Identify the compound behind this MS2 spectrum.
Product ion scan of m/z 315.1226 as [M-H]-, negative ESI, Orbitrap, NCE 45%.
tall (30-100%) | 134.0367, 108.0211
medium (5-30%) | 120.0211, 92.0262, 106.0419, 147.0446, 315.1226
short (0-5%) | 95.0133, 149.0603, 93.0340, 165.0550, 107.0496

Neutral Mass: 316.1311
Precursor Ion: C18H19O5-
Fragments: 149.0603 C9H9O2-; 147.0446 C9H7O2-; 134.0367 C8H6O2-; 120.0211 C7H4O2-; 106.0419 C7H6O-; 93.0340 C6H5O-; 92.0262 C6H4O-
Formula: C18H20O5
Class: Phenylpropanoids and polyketides > Linear 1,3-diarylpropanoids > Chalcones and dihydrochalcones
Smiles: COc1cc(OC)c(CCC(=O)c2ccc(O)cc2)c(OC)c1
Name: Loureirin B
